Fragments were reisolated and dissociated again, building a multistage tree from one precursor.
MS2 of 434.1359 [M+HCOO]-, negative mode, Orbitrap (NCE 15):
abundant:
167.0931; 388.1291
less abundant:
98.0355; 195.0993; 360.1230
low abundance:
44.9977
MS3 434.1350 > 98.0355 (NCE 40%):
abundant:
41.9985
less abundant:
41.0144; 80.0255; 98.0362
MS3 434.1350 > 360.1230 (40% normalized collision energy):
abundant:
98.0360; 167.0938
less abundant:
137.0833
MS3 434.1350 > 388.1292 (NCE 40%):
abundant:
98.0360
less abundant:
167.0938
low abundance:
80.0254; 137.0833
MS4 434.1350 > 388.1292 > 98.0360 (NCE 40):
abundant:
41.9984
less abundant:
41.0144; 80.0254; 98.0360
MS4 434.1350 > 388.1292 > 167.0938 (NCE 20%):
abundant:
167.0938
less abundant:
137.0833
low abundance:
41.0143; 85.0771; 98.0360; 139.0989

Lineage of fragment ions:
C18H21ClN7O4- -(CH2O2)-> C17H19ClN7O2- -(C10H8ClN3O)-> C7H11N4O-
formula: C17H20ClN7O2
smiles: O=C(Cn1cnnn1)N1CCN(C(=O)NC2CCc3c(Cl)cccc32)CC1
